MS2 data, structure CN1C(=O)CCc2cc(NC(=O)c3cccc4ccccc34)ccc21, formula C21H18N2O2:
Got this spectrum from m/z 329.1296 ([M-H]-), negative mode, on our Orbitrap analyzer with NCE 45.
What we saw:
mz,intensity
329.128,48
314.105,8
286.111,3
201.066,100
199.050,3
187.050,3
186.043,4
183.056,3
173.071,11
171.055,6
145.076,3
144.045,12
142.066,4
41.998,13
